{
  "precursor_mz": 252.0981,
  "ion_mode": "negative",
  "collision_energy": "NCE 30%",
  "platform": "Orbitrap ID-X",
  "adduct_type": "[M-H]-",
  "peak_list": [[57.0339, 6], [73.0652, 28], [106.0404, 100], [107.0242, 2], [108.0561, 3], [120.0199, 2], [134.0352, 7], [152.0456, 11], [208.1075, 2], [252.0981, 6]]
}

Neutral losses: C5H8O2 (C5H8O2 (Boc group as isobutene + CO2)) to 152.0456
Anyone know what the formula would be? C11H15N3O4
Annotated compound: (R)-5-(TERT-BUTOXYCARBONYL)-2,4,5,6-TETRAHYDROPYRROLO[3,4-C]PYRAZOLE-4-CARBOXYLIC ACID
Canonical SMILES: CC(C)(C)OC(=O)N1Cc2[nH]ncc2C1C(=O)O
